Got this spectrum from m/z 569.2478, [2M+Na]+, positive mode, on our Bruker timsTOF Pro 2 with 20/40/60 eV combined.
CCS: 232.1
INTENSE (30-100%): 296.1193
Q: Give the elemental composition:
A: C12H17F2N3O2
Q: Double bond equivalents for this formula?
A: 5
Q: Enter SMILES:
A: Cc1ocnc1CNC(=O)N1CCC(C(F)F)CC1
